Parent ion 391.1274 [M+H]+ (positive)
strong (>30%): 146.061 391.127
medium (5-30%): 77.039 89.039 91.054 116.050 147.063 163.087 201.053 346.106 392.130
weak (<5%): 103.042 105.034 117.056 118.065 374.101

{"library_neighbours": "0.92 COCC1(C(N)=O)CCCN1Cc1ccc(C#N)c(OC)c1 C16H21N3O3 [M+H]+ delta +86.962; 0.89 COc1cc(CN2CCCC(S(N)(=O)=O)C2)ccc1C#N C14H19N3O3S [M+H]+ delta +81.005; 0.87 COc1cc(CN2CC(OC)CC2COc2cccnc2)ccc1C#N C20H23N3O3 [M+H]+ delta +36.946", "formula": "C20H17F3N2O3", "fragments": "201.053 C10H8F3O+; 146.061 C9H8NO+; 116.050 C8H6N+; 91.054 C7H7+; 89.039 C7H5+", "rdbe": "12", "smiles": "COc1cc(CNC(=O)C2Cc3ccccc3OC2C(F)(F)F)ccc1C#N", "instrument": "Bruker timsTOF Pro 2", "collision_energy": "stepped 20/40/60 eV", "ccs": "191.3"}
